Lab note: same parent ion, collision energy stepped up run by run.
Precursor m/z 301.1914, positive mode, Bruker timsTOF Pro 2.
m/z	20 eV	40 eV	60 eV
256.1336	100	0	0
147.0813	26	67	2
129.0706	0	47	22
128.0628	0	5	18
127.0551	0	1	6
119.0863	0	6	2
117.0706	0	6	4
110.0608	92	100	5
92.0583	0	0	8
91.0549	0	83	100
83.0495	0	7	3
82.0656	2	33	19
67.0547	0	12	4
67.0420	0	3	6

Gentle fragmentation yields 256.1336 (C16H18NO2+) as the main ion, while stronger fragmentation makes 91.0549 (C7H7+) the main ion.
Question: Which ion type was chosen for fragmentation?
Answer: [M+H]+
Question: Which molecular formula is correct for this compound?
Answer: C18H24N2O2
Question: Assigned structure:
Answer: CN(C)C(CNC(=O)CCCc1ccccc1)c1ccco1
